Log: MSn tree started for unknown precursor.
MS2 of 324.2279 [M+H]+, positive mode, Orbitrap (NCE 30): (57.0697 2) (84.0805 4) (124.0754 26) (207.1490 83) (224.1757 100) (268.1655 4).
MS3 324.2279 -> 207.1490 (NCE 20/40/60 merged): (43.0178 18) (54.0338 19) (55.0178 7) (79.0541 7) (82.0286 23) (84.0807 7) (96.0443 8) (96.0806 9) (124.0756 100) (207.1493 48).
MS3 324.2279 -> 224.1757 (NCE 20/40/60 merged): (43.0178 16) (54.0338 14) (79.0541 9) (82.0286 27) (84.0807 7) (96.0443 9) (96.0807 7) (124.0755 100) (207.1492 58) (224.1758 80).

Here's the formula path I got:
C17H30N3O3+ -(C5H11NO2)-> C12H19N2O+
C17H30N3O3+ -(C5H8O2)-> C12H22N3O+
Neutral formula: C17H29N3O3
Predicted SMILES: CC(C)c1ocnc1CN1CCC(NC(=O)OC(C)(C)C)CC1
